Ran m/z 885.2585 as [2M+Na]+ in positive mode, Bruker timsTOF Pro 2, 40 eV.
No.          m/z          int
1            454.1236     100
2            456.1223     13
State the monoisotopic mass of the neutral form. 431.1337. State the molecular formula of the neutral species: C21H25N3O3S2. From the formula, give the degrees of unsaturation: 11.
